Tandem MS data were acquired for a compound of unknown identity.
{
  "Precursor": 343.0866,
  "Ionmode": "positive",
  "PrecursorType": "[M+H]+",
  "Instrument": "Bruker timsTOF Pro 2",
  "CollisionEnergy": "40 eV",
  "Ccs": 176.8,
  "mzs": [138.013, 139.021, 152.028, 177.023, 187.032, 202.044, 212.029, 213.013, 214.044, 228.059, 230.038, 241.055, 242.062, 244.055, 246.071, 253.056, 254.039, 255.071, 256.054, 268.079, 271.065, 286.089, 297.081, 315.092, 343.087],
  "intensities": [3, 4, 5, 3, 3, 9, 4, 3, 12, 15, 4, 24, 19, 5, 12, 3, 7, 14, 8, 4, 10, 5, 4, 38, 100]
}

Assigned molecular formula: C16H14N4O3S
Structure, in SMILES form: O=C(O)C1CN(c2ncnc3c(-c4ccccc4)nsc23)CCO1
Title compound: 4-{3-phenyl-[1,2]thiazolo[4,5-d]pyrimidin-7-yl}morpholine-2-carboxylic acid
